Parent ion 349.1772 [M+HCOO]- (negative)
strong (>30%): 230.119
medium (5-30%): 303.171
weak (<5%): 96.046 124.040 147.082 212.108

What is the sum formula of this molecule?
C17H24N2O3
Does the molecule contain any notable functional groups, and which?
amide; alcohol; benzene ring; piperidine
Give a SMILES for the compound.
CNC(=O)CC1(O)CCCN(C(=O)c2cc(C)ccc2C)C1
Instrument:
Bruker timsTOF Pro 2
CE:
20/40/60 eV combined
CCS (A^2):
181.8
